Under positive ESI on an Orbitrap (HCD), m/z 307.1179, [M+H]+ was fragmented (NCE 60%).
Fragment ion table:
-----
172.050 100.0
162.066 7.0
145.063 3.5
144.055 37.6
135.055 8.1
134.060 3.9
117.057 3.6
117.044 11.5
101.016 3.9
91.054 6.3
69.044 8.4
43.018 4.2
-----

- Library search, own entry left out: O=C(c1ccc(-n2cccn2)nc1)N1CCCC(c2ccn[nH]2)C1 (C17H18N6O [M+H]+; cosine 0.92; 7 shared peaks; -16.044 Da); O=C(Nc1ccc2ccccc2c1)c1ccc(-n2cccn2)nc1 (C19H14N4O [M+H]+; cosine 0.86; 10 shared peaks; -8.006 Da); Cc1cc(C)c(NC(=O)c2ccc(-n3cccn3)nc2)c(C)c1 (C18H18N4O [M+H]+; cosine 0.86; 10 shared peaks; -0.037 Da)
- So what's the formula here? C17H14N4O2
- Interpreted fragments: 172.050 C9H6N3O+; 144.055 C8H6N3+; 69.044 C3H5N2+
- Canonical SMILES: CC(=O)c1cccc(NC(=O)c2ccc(-n3cccn3)nc2)c1
